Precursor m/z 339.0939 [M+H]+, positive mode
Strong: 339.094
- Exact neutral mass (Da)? 338.0871
- Which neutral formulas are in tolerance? C13H14N4O7 (+1.1 ppm), C14H18N4O2S2 (-1.5 ppm), C13H23Cl2F3S (+4.9 ppm); 53 CHNOPSFCl formulas within 5 ppm
- State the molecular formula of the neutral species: C14H18N4O2S2
- Instrument: Orbitrap ID-X
- Energy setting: NCE 20
